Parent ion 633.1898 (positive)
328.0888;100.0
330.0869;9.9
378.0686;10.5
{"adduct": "[2M+Na]+", "formula": "C15H16FN3OS", "fragments": "328.0888 C15H16FN3NaOS+", "instrument": "Bruker timsTOF Pro 2", "collision_energy": "40 eV", "ccs": "247.6"}
